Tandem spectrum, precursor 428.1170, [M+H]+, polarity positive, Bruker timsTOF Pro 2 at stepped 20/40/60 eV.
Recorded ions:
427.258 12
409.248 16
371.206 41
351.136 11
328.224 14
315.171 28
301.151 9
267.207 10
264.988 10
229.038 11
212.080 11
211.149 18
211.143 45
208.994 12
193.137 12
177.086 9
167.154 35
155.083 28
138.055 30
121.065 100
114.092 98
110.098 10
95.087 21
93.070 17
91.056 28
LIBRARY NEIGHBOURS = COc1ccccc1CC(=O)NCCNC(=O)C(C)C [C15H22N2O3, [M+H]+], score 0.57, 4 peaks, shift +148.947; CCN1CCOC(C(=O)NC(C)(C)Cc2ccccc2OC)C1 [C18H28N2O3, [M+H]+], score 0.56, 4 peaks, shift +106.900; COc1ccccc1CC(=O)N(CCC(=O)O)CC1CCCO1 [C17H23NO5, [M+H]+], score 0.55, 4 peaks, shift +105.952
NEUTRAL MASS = 427.1090
FORMULA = C22H21NO6S
SMILES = COc1cccc(CN(C(=O)c2cc3ccccc3oc2=O)C2CCS(=O)(=O)C2)c1
